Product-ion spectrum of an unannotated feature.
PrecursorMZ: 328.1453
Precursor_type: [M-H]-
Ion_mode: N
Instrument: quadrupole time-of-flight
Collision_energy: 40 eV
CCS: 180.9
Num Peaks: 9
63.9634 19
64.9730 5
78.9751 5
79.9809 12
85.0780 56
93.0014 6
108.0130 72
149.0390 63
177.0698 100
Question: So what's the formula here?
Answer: C13H23N5O3S
Question: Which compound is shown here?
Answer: 4-(ethanesulfonyl)-N-(3-ethyl-1-methyl-1H-pyrazol-4-yl)piperazine-1-carboxamide
Question: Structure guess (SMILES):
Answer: CCc1nn(C)cc1NC(=O)N1CCN(S(=O)(=O)CC)CC1
